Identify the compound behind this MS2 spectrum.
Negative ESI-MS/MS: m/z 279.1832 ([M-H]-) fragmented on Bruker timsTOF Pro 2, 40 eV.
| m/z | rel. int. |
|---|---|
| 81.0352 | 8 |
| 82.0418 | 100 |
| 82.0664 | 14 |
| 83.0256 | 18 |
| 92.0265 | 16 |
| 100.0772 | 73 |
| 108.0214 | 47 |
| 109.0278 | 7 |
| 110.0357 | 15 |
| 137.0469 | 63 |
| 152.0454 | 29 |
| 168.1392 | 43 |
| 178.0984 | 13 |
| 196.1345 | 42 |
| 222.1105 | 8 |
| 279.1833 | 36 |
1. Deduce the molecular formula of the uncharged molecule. C14H24N4O2
2. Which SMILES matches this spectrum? CC(C)CC(NC(=O)C(C)(C)C)C(=O)Nc1cn[nH]c1
